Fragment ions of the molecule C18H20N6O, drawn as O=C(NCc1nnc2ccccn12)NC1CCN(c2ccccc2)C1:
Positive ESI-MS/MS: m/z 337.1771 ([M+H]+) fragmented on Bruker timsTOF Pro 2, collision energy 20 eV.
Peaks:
>30%	132.0563 / 149.0830 / 163.1237 / 175.0625 / 337.1782
5-30%	146.0974 / 189.1035
<5%	120.0570
